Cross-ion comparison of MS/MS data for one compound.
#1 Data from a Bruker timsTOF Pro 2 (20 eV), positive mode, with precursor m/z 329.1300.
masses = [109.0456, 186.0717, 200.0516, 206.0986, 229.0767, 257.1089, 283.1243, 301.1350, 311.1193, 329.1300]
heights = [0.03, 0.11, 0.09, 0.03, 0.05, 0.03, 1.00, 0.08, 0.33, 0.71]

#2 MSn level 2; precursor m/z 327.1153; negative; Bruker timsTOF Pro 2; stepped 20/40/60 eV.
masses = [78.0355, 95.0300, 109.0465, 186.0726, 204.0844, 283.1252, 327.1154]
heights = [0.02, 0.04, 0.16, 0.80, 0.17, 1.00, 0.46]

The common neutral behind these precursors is 328.1227 from 329.1300 as [M+H]+; 328.1226 from 327.1153 as [M-H]-.
formula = C18H17FN2O3
fragments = from the [M-H]- precursor, 283.1252 C17H16FN2O-, 204.0844 C12H11FNO-, 186.0726 C12H9FN-, 109.0465 C7H6F-, 95.0300 C6H4F-
smiles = O=C(O)c1cc(C(=O)N(Cc2ccccc2F)CC2CC2)ccn1
name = 4-[(cyclopropylmethyl)[(2-fluorophenyl)methyl]carbamoyl]pyridine-2-carboxylic acid
